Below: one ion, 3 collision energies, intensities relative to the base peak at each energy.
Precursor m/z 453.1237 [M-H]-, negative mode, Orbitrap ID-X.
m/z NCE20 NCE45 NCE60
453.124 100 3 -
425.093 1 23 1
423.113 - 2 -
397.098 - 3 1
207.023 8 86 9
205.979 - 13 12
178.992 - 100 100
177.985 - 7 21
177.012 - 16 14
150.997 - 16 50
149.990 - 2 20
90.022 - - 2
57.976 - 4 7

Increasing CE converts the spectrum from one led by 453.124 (C22H21N4O5S-) to one led by 178.992 (C7H3N2O2S-).
Q: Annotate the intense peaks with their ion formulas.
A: 425.093 C20H17N4O5S-; 207.023 C9H7N2O2S-; 205.979 C8H2N2O3S-; 178.992 C7H3N2O2S-; 177.985 C7H2N2O2S-; 177.012 C8H5N2OS-; 150.997 C6H3N2OS-; 149.990 C6H2N2OS-
Q: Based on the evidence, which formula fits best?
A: C22H22N4O5S
Q: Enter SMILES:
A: Cn1ccc(C(=O)N2CCCCC2C(=O)Nc2nc3cc4c(cc3s2)OCCO4)cc1=O
